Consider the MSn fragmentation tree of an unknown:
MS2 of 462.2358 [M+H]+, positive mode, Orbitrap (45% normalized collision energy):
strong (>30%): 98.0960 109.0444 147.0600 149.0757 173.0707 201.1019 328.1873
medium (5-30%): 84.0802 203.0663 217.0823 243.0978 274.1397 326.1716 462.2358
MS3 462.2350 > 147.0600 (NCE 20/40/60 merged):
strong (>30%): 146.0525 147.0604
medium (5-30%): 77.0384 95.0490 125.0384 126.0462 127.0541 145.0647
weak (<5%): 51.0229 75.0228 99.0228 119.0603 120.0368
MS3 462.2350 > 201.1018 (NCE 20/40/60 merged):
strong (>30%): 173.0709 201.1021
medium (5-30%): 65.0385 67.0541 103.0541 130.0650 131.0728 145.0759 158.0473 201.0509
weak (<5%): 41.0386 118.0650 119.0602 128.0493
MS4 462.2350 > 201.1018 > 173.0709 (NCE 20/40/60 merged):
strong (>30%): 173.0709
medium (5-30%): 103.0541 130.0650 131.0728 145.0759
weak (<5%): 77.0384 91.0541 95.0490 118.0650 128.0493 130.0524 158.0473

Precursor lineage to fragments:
C28H30F2N3O+ -(C18H22FN3O)-> C10H8F+
C28H30F2N3O+ -(C16H17F2N)-> C12H13N2O+ -(C2H4)-> C10H9N2O+
Which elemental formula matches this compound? C28H29F2N3O. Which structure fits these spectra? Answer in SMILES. O=c1[nH]c2ccccc2n1C1CCN(CCCC(c2ccc(F)cc2)c2ccc(F)cc2)CC1. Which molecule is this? pimozide.
